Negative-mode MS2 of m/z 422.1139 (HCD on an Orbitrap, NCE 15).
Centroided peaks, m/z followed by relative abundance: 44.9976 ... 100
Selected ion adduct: [M+HCOO]-. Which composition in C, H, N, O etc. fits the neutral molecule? C16H19N5O4S. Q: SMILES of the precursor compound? O=C(c1ccc(S(=O)(=O)N2CCOCC2)cc1)N1CC(n2nccn2)C1.
